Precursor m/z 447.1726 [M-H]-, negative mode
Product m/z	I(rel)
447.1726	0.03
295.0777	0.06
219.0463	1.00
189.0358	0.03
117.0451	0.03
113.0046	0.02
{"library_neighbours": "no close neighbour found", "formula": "C22H24N8OS", "fragments": "295.0777 C14H11N6S-", "rdbe": "15", "smiles": "CN(C)c1nc(N)nc(CSc2nnc(CCc3ccccc3O)n2-c2ccccc2)n1", "instrument": "Orbitrap ID-X", "collision_energy": "NCE 20"}
